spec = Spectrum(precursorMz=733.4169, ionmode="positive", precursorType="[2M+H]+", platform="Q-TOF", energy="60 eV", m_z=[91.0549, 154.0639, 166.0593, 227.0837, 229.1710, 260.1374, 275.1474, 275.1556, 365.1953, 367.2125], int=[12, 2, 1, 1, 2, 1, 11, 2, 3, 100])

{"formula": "C21H26N4O2", "fragments": "367.2125 C21H27N4O2+, 365.1953 C21H25N4O2+, 91.0549 C7H7+", "diagnostic_ions": "91.0549 = benzyl/tropylium", "groups": "amide; methoxy; tertiary amine; benzene ring; piperidine; pyrrolidine", "smiles": "COc1ccc(C(=O)N2CCC3(CCN(Cc4ccccc4)C3)CC2)nn1"}
